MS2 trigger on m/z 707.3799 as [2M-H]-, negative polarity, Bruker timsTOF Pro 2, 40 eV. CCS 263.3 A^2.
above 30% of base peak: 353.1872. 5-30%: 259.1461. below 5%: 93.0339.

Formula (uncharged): C21H26N2O3. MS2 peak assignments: 353.1872 C21H25N2O3-; 259.1461 C15H19N2O2-. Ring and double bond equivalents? 10. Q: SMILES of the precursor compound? CC(C)C(CNC(=O)CNC(=O)c1ccc(O)cc1)Cc1ccccc1.
